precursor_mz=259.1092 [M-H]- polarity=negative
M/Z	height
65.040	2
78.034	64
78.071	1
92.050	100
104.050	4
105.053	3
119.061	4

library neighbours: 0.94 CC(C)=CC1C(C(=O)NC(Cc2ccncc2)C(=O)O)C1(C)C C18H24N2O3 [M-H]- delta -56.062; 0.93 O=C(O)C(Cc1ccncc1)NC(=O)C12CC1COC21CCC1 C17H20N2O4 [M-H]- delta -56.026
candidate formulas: C6H18ClFN6O2 (+0.4 ppm), C14H16N2O3 (+1.5 ppm), C10H20F3O2P (+4.5 ppm), C8H17N6O2P (+5.4 ppm), C13H21ClO3 (-5.6 ppm); 18 CHNOPSFCl formulas within 10 ppm
formula: C14H16N2O3
fragments: 119.061 C7H7N2-, 104.050 C7H6N-, 92.050 C6H6N-, 78.034 C5H4N-
smiles: O=C(NC(Cc1ccncc1)C(=O)O)C1CC=CC1
instrument: Bruker timsTOF Pro 2
collision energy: 60 eV
ccs: 161.7
